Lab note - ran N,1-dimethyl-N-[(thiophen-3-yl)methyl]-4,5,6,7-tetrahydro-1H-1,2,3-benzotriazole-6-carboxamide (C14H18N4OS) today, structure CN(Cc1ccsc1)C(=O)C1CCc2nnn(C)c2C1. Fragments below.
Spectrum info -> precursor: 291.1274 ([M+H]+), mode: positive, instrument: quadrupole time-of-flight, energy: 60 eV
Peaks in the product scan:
strong (>30%): 93.0578 [C6H7N+] 97.0111 [C5H5S+] 136.0873 [C7H10N3+]
medium (5-30%): 77.0392 106.0658 [C7H8N+] 108.0812 [C7H10N+]
weak (<5%): 79.0549 92.0497 [C6H6N+] 111.0795 [C7H11O+]
